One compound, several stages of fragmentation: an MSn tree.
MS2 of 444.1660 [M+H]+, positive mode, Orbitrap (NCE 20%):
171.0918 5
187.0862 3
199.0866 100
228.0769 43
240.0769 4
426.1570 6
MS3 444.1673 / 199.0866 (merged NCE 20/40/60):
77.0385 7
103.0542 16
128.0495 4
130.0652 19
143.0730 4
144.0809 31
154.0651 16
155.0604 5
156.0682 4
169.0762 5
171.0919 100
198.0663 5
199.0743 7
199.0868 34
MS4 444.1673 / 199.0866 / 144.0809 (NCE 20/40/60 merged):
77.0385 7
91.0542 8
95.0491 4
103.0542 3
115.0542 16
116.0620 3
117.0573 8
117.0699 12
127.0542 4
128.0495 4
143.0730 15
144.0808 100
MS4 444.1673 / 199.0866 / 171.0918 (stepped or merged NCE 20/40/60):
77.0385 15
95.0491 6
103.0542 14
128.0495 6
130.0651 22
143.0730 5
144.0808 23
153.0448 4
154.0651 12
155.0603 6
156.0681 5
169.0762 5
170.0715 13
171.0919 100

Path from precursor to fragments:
C24H22N5O4+, minus C12H11N3O3 gives C12H11N2O+, minus C2HNO gives C10H10N+
C24H22N5O4+, minus C12H11N3O3 gives C12H11N2O+, minus CO gives C11H11N2+
Which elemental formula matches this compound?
C24H21N5O4
Class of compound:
Benzodiazines
Compound:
BRD-K35234321-001-01-9
What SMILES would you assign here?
CC1C(=O)N2c3ccccc3C3(O)CC4C(=O)NC(C)(c5nc6ccccc6c(=O)n54)N1C23
Natural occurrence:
Aspergillus fumigatus
